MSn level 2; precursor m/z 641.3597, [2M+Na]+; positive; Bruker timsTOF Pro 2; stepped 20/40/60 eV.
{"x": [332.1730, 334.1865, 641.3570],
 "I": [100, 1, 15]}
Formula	C19H23N3O
Precursor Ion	C38H46N6NaO2+
Fragments	332.1730 C19H23N3NaO+
